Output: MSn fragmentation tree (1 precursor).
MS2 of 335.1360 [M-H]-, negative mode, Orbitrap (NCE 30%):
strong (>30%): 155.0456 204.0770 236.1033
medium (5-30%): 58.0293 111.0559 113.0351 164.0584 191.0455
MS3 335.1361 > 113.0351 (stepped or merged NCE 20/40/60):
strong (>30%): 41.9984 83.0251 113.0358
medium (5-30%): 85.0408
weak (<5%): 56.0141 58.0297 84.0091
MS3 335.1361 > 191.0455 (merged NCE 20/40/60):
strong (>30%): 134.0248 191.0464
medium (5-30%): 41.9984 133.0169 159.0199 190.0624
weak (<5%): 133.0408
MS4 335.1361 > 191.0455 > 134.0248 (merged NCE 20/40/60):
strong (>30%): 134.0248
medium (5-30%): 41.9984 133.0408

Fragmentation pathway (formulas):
C15H19N4O5- -(C11H14N2O3)-> C4H5N2O2-
C15H19N4O5- -(C6H12N2O2)-> C9H7N2O3- -(C2H3NO)-> C7H4NO2-
Molecular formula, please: C15H20N4O5. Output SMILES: CNC(=O)c1ccc(OC)c(NC(=O)CNC(=O)CNC(C)=O)c1.
